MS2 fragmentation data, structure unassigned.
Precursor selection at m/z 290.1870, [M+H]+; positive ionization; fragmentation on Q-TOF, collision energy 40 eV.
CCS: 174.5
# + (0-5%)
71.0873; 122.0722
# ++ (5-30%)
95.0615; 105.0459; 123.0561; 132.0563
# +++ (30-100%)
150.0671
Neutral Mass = 289.1790
Precursor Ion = C16H24N3O2+
Fragments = 150.0671 C7H8N3O+, 132.0563 C7H6N3+, 123.0561 C6H7N2O+, 105.0459 C6H5N2+, 95.0615 C5H7N2+
Formula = C16H23N3O2
Rdbe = 7
Groups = pyridine
Smiles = CCCC(CC(C)C)c1nc(-c2ccc(C)[nH]c2=O)no1
